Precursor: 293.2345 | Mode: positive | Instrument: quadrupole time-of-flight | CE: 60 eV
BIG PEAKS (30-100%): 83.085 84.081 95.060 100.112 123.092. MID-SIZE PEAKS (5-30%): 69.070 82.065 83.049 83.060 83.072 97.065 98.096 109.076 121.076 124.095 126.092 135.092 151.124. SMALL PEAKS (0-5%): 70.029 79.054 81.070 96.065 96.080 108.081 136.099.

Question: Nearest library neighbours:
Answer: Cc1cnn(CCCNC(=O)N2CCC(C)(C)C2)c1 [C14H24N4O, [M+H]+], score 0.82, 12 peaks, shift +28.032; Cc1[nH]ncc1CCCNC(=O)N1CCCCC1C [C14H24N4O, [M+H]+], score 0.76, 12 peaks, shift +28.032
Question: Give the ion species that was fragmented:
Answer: [M+H]+
Question: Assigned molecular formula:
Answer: C16H28N4O
Question: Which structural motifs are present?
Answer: urea, pyrrolidine, pyrazole
Question: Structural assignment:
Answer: CC(C)C(CNC(=O)N1CCC(C)(C)C1)c1ccnn1C
